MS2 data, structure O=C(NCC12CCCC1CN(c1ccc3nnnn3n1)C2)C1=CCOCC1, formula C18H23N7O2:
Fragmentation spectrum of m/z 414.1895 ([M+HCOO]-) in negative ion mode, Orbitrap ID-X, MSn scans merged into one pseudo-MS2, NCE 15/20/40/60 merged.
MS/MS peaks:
- 368.184|1000 C18H22N7O2-
- 44.998|272
- 91.030|130
- 131.037|108 C8H5NO-
- 41.998|76 CNO-
- 66.035|64 C4H4N-
- 414.190|55
- 161.048|43
- 188.059|30
- 98.061|30 C5H8NO-
- 126.056|23 C6H8NO2-
- 78.022|22
- 83.050|21 C5H7O-
